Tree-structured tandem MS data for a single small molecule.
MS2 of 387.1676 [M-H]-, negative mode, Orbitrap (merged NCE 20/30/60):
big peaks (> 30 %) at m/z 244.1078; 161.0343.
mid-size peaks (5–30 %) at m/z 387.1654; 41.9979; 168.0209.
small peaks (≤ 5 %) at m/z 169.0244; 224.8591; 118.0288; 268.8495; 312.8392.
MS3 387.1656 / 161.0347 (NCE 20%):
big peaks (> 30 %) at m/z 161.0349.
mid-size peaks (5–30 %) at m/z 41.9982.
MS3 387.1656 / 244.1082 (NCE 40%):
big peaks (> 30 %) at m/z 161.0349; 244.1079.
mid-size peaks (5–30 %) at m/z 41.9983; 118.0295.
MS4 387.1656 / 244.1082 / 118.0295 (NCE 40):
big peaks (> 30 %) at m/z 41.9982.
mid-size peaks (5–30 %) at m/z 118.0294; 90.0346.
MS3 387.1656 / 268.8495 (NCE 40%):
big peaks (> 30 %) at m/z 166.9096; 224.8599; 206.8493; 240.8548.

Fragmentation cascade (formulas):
C19H23N4O5-, minus C11H18N2O3 gives C8H5N2O2-
C19H23N4O5-, minus C6H9NO3 gives C13H14N3O2-
1. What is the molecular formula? C19H24N4O5
2. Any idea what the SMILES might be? CCOC(=O)C(C)NC(=O)N1CCC(n2c(=O)[nH]c3ccccc3c2=O)CC1
